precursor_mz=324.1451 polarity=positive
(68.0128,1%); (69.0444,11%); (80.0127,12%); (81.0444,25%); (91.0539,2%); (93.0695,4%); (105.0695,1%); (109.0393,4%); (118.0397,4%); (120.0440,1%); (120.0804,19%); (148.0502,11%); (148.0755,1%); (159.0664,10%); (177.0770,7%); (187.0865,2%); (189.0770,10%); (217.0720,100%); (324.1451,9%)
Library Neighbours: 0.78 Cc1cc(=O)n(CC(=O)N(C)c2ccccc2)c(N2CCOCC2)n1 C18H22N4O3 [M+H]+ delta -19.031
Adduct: [M+H]+
Candidate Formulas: C14H21ClF3N3 (+0.7 ppm), C9H21N7O4S (+0.8 ppm), C17H17N5O2 (-1.2 ppm), C16H21NO6 (+2.9 ppm), C12H20F3N5S (-4.1 ppm); 18 CHNOPSFCl formulas within 5 ppm
Formula: C17H17N5O2
Groups: amide; benzene ring; pyrazole; pyrimidine
Smiles: Cc1cccc(NC(=O)COc2cc(-n3cccn3)nc(C)n2)c1
Instrument: Orbitrap ID-X
Collision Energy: NCE 15/20/60 merged
